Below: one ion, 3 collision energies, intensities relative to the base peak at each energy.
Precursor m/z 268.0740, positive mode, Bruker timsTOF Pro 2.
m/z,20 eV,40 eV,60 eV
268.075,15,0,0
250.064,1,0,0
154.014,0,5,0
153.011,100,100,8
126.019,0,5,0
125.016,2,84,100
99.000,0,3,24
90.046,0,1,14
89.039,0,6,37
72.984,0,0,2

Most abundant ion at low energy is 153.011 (C8H6ClO+); at high energy it is 125.016 (C7H6Cl+).
What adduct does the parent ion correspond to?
[M+H]+
For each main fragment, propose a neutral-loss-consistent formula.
153.011 C8H6ClO+, 125.016 C7H6Cl+, 90.046 C7H6+, 89.039 C7H5+
What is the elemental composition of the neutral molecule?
C13H14ClNO3
Identity:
1-(4-chloro-2-methylbenzoyl)pyrrolidine-3-carboxylic acid
Predicted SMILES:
Cc1cc(Cl)ccc1C(=O)N1CCC(C(=O)O)C1
